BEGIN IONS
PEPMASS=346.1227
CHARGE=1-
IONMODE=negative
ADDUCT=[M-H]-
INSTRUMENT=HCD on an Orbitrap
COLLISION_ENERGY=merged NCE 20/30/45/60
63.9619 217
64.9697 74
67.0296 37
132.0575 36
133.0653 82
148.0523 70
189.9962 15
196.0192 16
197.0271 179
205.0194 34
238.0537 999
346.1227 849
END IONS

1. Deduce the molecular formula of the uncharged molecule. C17H21N3O3S
2. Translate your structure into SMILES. n1cccn1CC1CC(NS(=O)(=O)c2ccc3c(c2)CC(C)O3)C1
